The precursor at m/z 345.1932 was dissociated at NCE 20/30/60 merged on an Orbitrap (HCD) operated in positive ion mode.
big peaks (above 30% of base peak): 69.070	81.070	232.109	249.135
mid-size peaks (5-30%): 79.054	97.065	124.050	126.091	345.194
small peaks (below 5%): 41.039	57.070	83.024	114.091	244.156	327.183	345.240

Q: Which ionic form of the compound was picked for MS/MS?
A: [M+H]+
Q: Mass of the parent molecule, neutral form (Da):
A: 344.1848
Q: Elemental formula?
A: C18H24N4O3
Q: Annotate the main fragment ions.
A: 249.135 C12H17N4O2+; 232.109 C12H14N3O2+; 69.070 C5H9+
Q: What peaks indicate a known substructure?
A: 57.070 = butyl cation
Q: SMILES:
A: Cc1nc(-c2noc(C3CCC(NC(=O)C4CCCC4)CC3)n2)co1
